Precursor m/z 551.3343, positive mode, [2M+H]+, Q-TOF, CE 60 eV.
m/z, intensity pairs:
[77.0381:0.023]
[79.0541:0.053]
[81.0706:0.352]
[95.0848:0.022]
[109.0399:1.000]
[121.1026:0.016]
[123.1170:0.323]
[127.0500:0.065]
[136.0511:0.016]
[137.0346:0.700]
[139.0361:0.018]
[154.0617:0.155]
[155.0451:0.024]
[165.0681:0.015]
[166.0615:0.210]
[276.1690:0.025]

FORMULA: C15H21N3O2
FRAGMENTS: 137.0346 C6H5N2O2+; 109.0399 C5H5N2O+; 81.0706 C6H9+
SMILES: COc1cncc(C(=O)N2CC3(CCC3)C2C(C)C)n1
